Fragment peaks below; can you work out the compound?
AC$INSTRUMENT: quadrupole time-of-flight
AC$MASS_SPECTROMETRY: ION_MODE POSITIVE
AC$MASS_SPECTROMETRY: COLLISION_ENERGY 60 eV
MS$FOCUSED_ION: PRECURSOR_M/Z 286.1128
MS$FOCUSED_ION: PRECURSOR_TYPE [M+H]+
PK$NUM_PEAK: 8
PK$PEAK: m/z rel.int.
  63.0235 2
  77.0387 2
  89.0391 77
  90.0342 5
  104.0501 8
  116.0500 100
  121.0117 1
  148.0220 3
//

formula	C14H15N5S
smiles	N#Cc1ccc(CSc2nnnn2C2CCCC2)cc1
